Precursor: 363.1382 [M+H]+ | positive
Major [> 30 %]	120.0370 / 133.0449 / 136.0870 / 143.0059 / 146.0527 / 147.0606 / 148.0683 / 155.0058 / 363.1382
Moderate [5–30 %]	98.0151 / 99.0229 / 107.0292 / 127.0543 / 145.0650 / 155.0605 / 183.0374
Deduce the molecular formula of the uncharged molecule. C18H20ClFN4O
Product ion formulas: 155.0058 C8H5ClF+; 148.0683 C10H9F+; 147.0606 C10H8F+; 146.0527 C10H7F+; 143.0059 C7H5ClF+; 136.0870 C7H10N3+; 133.0449 C9H6F+; 120.0370 C8H5F+
Connectivity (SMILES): Cc1nnc2n1CC(C(=O)NCC1(c3ccc(F)cc3Cl)CC1)CC2
Instrument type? Orbitrap ID-X, MSn scans merged into one pseudo-MS2
Energy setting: stepped or merged NCE 20/40/45/60
